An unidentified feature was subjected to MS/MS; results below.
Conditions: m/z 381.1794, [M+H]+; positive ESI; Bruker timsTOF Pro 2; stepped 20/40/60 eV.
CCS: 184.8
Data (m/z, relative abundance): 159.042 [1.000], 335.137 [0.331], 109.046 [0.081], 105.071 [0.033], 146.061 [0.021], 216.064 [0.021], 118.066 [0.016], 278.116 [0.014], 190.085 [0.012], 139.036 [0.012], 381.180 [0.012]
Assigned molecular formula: C20H23F3N2O2
What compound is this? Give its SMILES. c1cccc(COCC)c1CNC(=O)N(C)Cc1ccc(C(F)(F)F)cc1
Name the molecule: 3-{[2-(ethoxymethyl)phenyl]methyl}-1-methyl-1-{[4-(trifluoromethyl)phenyl]methyl}urea
